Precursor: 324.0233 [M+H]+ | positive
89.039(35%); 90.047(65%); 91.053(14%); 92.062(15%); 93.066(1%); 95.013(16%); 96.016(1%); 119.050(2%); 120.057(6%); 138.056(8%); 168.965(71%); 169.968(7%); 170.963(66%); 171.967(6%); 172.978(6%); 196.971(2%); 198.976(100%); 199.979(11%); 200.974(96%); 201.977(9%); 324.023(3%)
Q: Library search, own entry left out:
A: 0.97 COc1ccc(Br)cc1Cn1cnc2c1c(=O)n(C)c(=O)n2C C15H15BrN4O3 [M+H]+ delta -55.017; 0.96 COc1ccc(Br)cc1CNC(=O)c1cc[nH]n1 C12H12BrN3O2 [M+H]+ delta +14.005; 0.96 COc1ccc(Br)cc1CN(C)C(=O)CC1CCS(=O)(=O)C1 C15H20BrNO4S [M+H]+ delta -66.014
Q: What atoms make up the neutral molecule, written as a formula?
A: C14H14BrNO3
Q: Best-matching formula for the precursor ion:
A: C14H15BrNO3+
Q: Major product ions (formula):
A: 198.976 C8H8BrO+, 168.965 C7H6Br+, 138.056 C7H8NO2+, 120.057 C8H8O+, 95.013 C5H3O2+, 92.062 C7H8+, 90.047 C7H6+, 89.039 C7H5+
Q: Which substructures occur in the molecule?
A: amide; methoxy; benzene ring; furan; aryl bromide
Q: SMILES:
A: COc1ccc(Br)cc1CN(C)C(=O)c1ccco1
Q: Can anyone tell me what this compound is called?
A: N-[(5-bromo-2-methoxyphenyl)methyl]-N-methylfuran-2-carboxamide
Q: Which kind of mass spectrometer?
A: Bruker timsTOF Pro 2
Q: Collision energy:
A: stepped 20/40/60 eV
Q: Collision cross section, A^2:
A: 161.6
